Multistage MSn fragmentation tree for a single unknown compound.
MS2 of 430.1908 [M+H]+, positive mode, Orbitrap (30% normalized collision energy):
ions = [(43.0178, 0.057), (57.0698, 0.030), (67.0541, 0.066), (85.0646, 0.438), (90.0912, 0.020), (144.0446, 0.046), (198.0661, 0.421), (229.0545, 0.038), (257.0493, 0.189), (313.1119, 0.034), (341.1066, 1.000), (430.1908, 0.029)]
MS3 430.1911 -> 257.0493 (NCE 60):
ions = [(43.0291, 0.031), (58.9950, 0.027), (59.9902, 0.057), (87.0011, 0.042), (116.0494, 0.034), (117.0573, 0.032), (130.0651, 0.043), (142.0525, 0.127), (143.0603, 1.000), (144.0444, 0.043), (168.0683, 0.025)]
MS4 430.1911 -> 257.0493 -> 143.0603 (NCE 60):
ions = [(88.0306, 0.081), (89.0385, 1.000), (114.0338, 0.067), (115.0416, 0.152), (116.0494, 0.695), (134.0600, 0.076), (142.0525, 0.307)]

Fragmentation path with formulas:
C21H28N5O3S+ -(C9H19NO2)-> C12H9N4OS+
1. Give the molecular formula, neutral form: C21H27N5O3S
2. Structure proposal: COCCCNC(=O)CSc1nnc(-c2c[nH]c3ccccc23)n1CC1CCCO1
